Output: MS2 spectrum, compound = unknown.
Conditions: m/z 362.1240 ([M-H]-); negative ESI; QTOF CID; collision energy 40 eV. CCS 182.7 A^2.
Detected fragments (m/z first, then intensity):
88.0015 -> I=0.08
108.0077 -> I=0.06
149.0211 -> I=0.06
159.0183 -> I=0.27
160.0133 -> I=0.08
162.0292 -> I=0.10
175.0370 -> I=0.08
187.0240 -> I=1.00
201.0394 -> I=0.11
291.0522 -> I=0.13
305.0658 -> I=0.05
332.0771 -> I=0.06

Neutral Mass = 363.1307
Precursor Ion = C17H15F3N5O-
Fragments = 332.0771 C15H9F3N5O-, 305.0658 C14H8F3N4O-, 201.0394 C7H4F3N4-, 187.0240 C6H2F3N4-
Formula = C17H16F3N5O
Rdbe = 11
Groups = aniline nitrogen; benzene ring; trifluoromethyl
Smiles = CCOc1cccc(C2CC2Nc2ccc3nnc(C(F)(F)F)n3n2)c1
